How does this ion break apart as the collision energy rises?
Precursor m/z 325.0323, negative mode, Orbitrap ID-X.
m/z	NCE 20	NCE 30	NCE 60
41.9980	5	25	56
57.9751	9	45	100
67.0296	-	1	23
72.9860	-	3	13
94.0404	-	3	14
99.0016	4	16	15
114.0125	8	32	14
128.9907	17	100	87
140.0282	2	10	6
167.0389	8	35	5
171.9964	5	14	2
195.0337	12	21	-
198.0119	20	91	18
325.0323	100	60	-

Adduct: [M-H]-
Formula: C13H12ClFN4OS
Smiles: Cc1nnc(N2CC(NC(=O)c3cc(F)cc(Cl)c3)C2)s1
Name: 3-Chloro-5-fluoro-N-[1-(5-methyl-1,3,4-thiadiazol-2-yl)azetidin-3-yl]benzamide
